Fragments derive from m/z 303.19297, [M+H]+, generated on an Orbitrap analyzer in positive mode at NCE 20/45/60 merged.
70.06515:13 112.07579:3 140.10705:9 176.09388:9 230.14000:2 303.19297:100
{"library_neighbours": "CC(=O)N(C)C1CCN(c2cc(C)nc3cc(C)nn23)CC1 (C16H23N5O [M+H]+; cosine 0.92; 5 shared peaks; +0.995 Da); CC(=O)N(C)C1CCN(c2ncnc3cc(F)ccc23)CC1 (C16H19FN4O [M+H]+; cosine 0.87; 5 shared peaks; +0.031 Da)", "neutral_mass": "302.1855", "formula": "C15H22N6O", "fragments": "176.09388 C8H10N5+; 140.10705 C8H14NO+; 70.06515 C4H8N+", "smiles": "CC(=O)N(C)C1CCN(c2c(C)c(C)nc3ncnn23)CC1"}
